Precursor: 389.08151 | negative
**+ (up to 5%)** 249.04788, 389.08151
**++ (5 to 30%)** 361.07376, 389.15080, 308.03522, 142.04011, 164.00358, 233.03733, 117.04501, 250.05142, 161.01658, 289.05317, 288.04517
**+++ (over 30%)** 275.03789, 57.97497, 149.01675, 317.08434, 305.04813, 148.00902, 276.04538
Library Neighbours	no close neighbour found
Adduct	[M-H]-
Formula	C19H14N6O2S
Rdbe	16
Smiles	n12nnc(C(=O)OCC)c1nc(Sc1nc3ccccc3[nH]1)c1ccccc12
Instrument	Orbitrap ID-X
Collision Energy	merged NCE 20/30/60
